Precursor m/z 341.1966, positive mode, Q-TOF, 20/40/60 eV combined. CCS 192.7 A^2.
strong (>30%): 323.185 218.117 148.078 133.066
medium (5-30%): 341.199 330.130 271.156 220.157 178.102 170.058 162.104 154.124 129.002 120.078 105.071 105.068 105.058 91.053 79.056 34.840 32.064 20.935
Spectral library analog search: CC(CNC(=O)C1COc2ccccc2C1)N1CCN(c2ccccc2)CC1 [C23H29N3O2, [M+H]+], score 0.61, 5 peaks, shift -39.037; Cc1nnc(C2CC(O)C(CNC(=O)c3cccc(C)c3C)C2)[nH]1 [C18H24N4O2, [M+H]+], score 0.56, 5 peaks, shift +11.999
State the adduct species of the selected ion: [M+H]+
Formulas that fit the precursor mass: C19H32OS2 (-0.4 ppm), C19H24N4O2 (-1.8 ppm), C12H29N4O5P (+5.2 ppm), C17H23F3N4 (+5.4 ppm), C11H29ClN8S (-9.2 ppm); 36 CHNOPSFCl formulas within 10 ppm
Proposed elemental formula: C19H24N4O2
Elemental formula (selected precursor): C19H25N4O2+
What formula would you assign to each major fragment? 271.156 C15H19N4O+; 220.157 C13H20N2O+; 218.117 C13H16NO2+; 148.078 C9H10NO+; 133.066 C9H9O+; 105.071 C8H9+; 105.058 C7H7N+; 79.056 C6H7+
Molecular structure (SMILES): c1cc(C(=O)N2CCc3[nH]ncc3C2)ccc1CN(C)C(=O)C(C)C
